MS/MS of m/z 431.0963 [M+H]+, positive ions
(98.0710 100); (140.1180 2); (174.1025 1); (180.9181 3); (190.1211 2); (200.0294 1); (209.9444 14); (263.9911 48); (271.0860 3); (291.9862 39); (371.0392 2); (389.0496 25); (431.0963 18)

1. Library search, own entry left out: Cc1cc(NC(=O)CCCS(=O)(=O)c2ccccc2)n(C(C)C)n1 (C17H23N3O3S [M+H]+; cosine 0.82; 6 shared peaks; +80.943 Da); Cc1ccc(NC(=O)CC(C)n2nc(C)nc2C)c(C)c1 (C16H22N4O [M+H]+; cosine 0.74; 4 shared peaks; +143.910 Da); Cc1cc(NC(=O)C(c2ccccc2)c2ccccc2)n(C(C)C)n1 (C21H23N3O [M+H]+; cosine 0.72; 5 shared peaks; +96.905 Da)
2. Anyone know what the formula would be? C17H23ClN4O3S2
3. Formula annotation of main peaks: 389.0496 C14H18ClN4O3S2+, 291.9862 C10H11ClNO3S2+, 263.9911 C9H11ClNO2S2+, 209.9444 C5H5ClNO2S2+, 98.0710 C4H8N3+
4. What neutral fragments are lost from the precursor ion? C3H6 (propene) to 389.0496
5. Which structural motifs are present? amide; sulfonamide; piperidine; thiophene; pyrazole; aryl chloride
6. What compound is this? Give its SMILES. Cc1cc(NC(=O)C2CCN(S(=O)(=O)c3ccc(Cl)s3)CC2)n(C(C)C)n1
7. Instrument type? Orbitrap ID-X
8. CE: 30% (normalized)
